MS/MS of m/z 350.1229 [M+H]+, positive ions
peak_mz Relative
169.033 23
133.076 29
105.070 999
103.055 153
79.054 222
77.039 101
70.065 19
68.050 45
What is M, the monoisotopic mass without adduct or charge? 349.1148. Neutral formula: C18H20FNO3S. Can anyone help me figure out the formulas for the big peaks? 105.070 C8H9+, 103.055 C8H7+, 79.054 C6H7+, 77.039 C6H5+, 68.050 C4H6N+. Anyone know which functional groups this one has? sulfonamide; benzene ring; pyrrolidine; aryl fluoride. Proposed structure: c1(S(=O)(=O)N2CCC(Oc3ccccc3F)C2)cccc(CC)c1. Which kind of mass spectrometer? Bruker timsTOF Pro 2. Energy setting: 40 eV. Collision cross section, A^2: 174.7.
